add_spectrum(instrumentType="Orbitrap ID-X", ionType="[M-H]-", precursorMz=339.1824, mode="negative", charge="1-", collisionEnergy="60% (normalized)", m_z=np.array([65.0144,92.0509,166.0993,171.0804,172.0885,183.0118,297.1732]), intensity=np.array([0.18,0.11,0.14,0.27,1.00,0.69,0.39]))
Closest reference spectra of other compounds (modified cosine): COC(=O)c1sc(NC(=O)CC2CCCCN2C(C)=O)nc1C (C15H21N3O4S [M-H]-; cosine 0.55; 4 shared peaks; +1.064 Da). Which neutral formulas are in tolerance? C15H29FO7 (-0.2 ppm), C9H22F2N10O2 (+0.4 ppm), C19H24N4O2 (-0.7 ppm), C14H25ClN8 (+1.8 ppm), C12H21FN10O (+3.8 ppm); 18 CHNOPSFCl formulas within 5 ppm. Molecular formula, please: C19H24N4O2. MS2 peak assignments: 297.1732 C17H21N4O-; 172.0885 C10H10N3-; 65.0144 C3HN2-. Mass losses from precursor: C2H2O (ketene) to 297.1732. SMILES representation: CC(=O)NC1(C(=O)Nc2cc(C)n(-c3ccccc3)n2)CCCCC1.
